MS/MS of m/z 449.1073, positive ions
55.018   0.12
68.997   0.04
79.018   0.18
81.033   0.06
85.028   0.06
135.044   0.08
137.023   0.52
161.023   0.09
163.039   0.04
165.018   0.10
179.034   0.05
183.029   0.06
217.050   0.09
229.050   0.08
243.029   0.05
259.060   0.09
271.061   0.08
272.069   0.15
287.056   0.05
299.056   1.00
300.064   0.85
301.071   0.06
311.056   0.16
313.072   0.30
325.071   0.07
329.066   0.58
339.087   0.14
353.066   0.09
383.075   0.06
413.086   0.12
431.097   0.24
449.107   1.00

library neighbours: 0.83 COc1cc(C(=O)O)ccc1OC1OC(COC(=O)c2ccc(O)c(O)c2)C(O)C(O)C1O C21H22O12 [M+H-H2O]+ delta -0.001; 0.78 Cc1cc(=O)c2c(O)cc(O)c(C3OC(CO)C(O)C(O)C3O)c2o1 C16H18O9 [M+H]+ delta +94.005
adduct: [M+H]+
neutral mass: 448.1006
formula: C21H20O11
precursor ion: C21H21O11+
fragments: 431.097 C21H19O10+; 329.066 C17H13O7+; 313.072 C17H13O6+; 311.056 C17H11O6+; 300.064 C16H12O6+; 299.056 C16H11O6+; 272.069 C15H12O5+; 79.018 C5H3O+
np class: Shikimates and Phenylpropanoids / Flavonoids
smiles: O=c1cc(-c2ccc(O)c(O)c2)oc2c(C3OC(CO)C(O)C(O)C3O)c(O)cc(O)c12
name: Orientin
instrument: Orbitrap ID-X, MSn scans merged into one pseudo-MS2
collision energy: NCE 15/20/40/60 merged
